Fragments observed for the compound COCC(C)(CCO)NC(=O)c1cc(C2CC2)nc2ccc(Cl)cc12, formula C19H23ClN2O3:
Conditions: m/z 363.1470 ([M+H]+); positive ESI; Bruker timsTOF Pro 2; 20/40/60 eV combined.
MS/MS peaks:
strong (>30%): 247.065 363.149
medium (5-30%): 162.012 167.074 202.043 203.050 204.058 219.070
weak (<5%): 176.027 191.039 219.033 220.053
Ion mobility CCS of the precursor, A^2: 188.1
